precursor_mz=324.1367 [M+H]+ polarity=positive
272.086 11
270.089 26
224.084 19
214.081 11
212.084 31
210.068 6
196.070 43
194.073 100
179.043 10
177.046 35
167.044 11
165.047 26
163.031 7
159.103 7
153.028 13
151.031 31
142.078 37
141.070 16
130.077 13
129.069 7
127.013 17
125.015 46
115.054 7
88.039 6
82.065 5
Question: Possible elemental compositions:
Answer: C12H19F2N3O5 (+0.5 ppm), C14H23ClFNO4 (-1.7 ppm), C17H22ClNO3 (+1.9 ppm), C13H23F2N3S2 (-2.2 ppm), C11H22F4NO3P (+6.4 ppm); 42 CHNOPSFCl formulas within 10 ppm
Question: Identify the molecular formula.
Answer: C17H22ClNO3
Question: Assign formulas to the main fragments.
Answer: 194.073 C11H13ClN+, 177.046 C11H10Cl+, 151.031 C9H8Cl+, 142.078 C11H10+, 125.015 C7H6Cl+
Question: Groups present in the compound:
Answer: amide; alcohol; benzene ring; pyrrolidine; aryl chloride
Question: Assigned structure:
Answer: c1(C2CN(C(=O)COCC3CC3)CC2CO)ccc(Cl)cc1
Question: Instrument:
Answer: Bruker timsTOF Pro 2
Question: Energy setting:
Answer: 40 eV
Question: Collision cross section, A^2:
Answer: 182.3
